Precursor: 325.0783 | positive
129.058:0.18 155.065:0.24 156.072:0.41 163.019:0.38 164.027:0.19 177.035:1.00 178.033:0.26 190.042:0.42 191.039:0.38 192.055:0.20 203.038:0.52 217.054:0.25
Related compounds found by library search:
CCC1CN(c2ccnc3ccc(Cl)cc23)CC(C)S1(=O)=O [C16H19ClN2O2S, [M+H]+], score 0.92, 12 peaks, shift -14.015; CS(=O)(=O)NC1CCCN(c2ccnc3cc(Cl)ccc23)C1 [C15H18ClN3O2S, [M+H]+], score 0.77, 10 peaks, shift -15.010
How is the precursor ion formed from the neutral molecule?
[M+H]+
Determine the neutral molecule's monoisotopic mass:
324.0699
Formula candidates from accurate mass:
C15H17ClN2O2S (+3.4 ppm), C7H13ClF4N6O2 (-4.4 ppm), C13H13FN4O3S (+5.5 ppm); 93 CHNOPSFCl formulas within 10 ppm
Which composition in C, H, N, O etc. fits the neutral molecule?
C15H17ClN2O2S
Structural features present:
sulfone; benzene ring; pyridine; aryl chloride
Structure, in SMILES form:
CC1CN(c2ccnc3ccc(Cl)cc23)CC(C)S1(=O)=O
Instrument:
Bruker timsTOF Pro 2
Collision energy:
60 eV
CCS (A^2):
171.9
